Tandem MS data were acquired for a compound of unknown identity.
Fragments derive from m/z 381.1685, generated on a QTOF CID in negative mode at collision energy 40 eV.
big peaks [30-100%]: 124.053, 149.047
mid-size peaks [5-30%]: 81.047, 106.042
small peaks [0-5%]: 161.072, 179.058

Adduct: [M-H]-
Formula: C19H22N6O3
Groups: urea; benzene ring; morpholine; pyrazole
Name: N-(3-ethylphenyl)-3-[5-(1-methyl-1H-pyrazol-4-yl)-1,2,4-oxadiazol-3-yl]morpholine-4-carboxamide
Smiles: c1(NC(=O)N2CCOCC2c2noc(-c3cnn(C)c3)n2)cccc(CC)c1
